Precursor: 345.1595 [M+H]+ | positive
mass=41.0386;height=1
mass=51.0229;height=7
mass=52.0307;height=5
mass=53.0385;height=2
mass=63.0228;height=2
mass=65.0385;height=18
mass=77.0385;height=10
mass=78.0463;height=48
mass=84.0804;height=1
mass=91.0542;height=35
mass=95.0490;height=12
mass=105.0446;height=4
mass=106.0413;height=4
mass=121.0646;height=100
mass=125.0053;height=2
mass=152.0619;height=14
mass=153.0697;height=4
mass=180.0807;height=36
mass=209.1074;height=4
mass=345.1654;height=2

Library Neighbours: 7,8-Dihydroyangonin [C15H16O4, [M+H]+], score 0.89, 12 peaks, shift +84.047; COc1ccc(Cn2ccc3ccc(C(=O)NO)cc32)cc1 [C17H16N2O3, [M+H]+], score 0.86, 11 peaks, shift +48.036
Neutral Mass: 344.1525
Formula: C22H20N2O2
Diagnostic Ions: 121.0646 = methoxybenzyl; 91.0542 = benzyl/tropylium; 77.0385 = phenyl
Smiles: COc1ccc(CN2C(=O)C(N)c3ccccc3-c3ccccc32)cc1
Instrument: Orbitrap ID-X, MSn scans merged into one pseudo-MS2
Collision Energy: merged NCE 20/30/40/60
